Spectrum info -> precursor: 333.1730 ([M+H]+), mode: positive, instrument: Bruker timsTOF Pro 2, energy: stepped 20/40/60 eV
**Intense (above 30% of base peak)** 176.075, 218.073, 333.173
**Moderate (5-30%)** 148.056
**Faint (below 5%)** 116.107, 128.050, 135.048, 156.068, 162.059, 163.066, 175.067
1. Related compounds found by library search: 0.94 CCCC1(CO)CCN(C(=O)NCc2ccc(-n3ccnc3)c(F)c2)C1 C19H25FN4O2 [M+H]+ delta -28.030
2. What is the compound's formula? C17H21FN4O2
3. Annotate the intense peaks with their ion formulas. 218.073 C11H9FN3O+, 176.075 C10H9FN2+
4. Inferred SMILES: COC1CCCN(C(=O)NCc2ccc(-n3ccnc3)c(F)c2)C1
